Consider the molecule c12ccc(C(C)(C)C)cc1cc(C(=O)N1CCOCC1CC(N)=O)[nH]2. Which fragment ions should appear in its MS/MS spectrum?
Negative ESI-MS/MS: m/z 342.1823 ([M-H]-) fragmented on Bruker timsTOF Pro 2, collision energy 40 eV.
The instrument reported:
72.046 3
82.031 72
100.041 17
156.082 7
157.089 10
172.113 70
197.109 8
211.125 14
215.120 3
241.135 100
